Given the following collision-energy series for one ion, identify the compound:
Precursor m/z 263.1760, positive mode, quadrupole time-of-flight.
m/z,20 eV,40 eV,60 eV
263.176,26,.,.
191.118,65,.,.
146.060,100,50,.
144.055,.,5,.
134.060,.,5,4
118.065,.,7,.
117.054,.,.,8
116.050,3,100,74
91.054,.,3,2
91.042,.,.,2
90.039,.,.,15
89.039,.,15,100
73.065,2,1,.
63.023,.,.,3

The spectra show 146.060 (C9H8NO+) as the strongest signal at low energy, with 89.039 (C7H5+) taking its place at high energy.
Q: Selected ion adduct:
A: [M+H]+
Q: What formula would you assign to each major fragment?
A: 191.118 C11H15N2O+; 146.060 C9H8NO+; 116.050 C8H6N+; 89.039 C7H5+
Q: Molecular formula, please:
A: C15H22N2O2
Q: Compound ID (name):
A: 4-{[ethyl(1-hydroxy-2-methylpropan-2-yl)amino]methyl}-3-methoxybenzonitrile
Q: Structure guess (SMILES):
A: CCN(Cc1ccc(C#N)cc1OC)C(C)(C)CO
